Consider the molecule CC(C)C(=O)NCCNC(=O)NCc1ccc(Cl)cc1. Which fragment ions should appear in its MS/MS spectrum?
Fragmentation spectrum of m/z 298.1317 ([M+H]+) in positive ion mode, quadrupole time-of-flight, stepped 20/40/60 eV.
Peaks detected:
HIGH	87.0559 [C3H7N2O+]; 114.0917 [C6H12NO+]; 125.0161 [C7H6Cl+]
MID	131.1185 [C6H15N2O+]; 157.0982 [C7H13N2O2+]
LOW	89.0388 [C7H5+]; 142.0421 [C7H9ClN+]
CCS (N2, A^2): 174.4
